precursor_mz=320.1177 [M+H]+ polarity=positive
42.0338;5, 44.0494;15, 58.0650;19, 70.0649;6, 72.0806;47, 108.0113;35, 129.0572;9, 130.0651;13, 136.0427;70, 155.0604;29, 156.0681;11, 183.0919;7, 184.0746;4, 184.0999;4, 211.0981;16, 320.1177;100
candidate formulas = C14H17N5O2S (+0.4 ppm), C15H23Cl2NO2 (-0.5 ppm), C13H19ClFN3O3 (+1.6 ppm), C12H22N3O3PS (-4.8 ppm); 28 CHNOPSFCl formulas within 5 ppm
formula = C14H17N5O2S
precursor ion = C14H18N5O2S+
fragments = 211.0981 C12H11N4+, 136.0427 C4H10NO2S+, 108.0113 C2H6NO2S+, 44.0494 C2H6N+, 42.0338 C2H4N+
rdbe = 9
smiles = c1(-c2cn(CCS(=O)(=O)N(C)C)nn2)ccc2[nH]ccc2c1
instrument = Orbitrap ID-X
collision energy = NCE 20/30/60 merged
